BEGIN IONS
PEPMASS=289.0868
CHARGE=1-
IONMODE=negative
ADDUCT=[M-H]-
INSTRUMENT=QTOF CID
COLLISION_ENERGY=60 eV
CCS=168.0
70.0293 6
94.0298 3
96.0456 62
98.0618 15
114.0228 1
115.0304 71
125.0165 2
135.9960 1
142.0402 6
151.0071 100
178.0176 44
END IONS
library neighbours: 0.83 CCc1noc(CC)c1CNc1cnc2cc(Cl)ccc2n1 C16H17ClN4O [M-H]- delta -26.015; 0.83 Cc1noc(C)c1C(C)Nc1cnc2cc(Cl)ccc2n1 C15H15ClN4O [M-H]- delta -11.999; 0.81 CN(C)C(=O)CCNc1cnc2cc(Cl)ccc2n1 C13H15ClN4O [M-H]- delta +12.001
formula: C14H15ClN4O
fragments: 178.0176 C8H5ClN3-; 98.0618 C5H8NO-; 96.0456 C5H6NO-
smiles: O=C1NCCCC1CNc1cnc2cc(Cl)ccc2n1
